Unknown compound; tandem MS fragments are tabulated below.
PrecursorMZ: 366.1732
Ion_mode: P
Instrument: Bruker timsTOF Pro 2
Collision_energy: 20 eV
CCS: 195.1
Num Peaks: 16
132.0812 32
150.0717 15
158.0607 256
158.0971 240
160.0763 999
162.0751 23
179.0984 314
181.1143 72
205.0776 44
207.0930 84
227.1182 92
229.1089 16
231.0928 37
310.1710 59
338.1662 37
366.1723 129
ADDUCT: [M+H]+
PRECURSOR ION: C20H21FN5O+
FORMULA: C20H20FN5O
GROUPS: amide, aniline nitrogen, benzene ring, piperazine, aryl fluoride
SMILES: N1(C(=O)c2cn(-c3ccc(C)cc3)nn2)CCN(c2ccccc2F)CC1
NAME: 1-(2-fluorophenyl)-4-[1-(4-methylphenyl)-1H-1,2,3-triazole-4-carbonyl]piperazine
